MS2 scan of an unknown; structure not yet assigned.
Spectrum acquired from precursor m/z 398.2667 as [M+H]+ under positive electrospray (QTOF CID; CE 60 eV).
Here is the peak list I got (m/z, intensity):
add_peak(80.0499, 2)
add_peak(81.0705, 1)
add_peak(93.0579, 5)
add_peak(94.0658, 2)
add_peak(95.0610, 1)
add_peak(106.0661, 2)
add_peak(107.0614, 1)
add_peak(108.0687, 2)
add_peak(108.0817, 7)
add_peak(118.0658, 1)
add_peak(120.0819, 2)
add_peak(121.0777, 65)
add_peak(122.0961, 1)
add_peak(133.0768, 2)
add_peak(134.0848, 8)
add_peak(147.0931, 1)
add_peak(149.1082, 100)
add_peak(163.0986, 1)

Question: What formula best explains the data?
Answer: C21H31N7O
Question: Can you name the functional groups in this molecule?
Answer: amide; secondary amine; pyrrolidine; pyrazole; pyrimidine
Question: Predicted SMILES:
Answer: CNC(=O)c1nc(C)c(C)c(N2CCC(NCc3c4c(nn3C)CCCC4)C2)n1
